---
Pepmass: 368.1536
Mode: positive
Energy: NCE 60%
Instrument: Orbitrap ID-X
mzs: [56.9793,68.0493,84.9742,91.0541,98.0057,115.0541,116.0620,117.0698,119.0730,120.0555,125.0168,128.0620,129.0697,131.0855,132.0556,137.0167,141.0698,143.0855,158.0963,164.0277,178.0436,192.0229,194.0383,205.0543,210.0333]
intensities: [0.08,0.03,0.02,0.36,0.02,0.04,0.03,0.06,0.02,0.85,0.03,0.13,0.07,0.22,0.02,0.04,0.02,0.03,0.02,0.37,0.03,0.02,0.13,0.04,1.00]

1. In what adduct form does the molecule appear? [M+H]+
2. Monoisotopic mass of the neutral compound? 367.1467
3. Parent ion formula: C19H22N5OS+
4. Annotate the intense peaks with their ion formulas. 194.0383 C8H8N3OS+; 164.0277 C7H6N3S+; 137.0167 C6H5N2S+; 131.0855 C10H11+; 129.0697 C10H9+; 128.0620 C10H8+; 117.0698 C9H9+; 91.0541 C7H7+
5. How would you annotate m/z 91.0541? C7H7+
6. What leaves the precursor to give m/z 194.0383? C11H14N2
7. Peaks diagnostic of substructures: 91.0541 = benzyl/tropylium
8. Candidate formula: C19H21N5OS
9. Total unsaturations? 12
10. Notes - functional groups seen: amide, primary amine, benzene ring, pyrrolidine, pyrazole, thiazole
11. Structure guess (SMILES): s1cc(C(=O)N2CC(CN)C(c3ccccc3)C2)nc1-c1cnn(C)c1
